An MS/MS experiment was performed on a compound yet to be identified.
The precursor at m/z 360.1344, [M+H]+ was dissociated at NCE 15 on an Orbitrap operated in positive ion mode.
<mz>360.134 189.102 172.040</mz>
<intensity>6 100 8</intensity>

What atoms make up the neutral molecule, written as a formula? C21H17N3O3
Compound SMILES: O=C(c1c[nH]c(=O)c2ccccc12)N1CCC2(C1)C(=O)Nc1ccccc12
